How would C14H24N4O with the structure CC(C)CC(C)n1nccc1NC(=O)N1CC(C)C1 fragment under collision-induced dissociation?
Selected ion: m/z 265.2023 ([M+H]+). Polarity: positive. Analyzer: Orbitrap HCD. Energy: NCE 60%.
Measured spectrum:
Dominant, 30-100%: m/z 72.0804 [C4H10N+], 110.0344 [C4H4N3O+]
Intermediate, 5-30%: m/z 55.0540 [C4H7+], 82.0396 [C3H4N3+], 109.0756 [C6H9N2+], 166.0971
